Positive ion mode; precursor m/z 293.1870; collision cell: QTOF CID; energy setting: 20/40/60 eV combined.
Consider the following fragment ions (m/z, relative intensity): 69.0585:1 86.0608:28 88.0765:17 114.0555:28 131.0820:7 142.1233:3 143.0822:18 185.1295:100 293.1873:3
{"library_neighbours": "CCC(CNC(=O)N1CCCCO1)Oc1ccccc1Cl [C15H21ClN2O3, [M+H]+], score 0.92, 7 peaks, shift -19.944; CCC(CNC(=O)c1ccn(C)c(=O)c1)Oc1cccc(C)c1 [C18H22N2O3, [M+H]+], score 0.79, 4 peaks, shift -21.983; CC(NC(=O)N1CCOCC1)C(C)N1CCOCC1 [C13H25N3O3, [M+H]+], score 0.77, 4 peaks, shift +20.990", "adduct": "[M+H]+", "formula": "C16H24N2O3", "groups": "urea; benzene ring", "smiles": "CCC(CNC(=O)N1CCCCO1)Oc1ccccc1C"}
